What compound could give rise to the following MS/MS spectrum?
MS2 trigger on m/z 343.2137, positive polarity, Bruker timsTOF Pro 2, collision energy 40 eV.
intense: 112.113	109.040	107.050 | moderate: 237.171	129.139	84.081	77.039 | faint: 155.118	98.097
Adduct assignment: [M+H]+. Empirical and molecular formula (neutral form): C19H26N4O2. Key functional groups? amide; phenol; tertiary amine; benzene ring; pyrrolidine; pyrazole. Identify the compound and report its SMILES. CCN1CCCC1CN(Cc1ccc(O)cc1)C(=O)c1cn[nH]c1C.
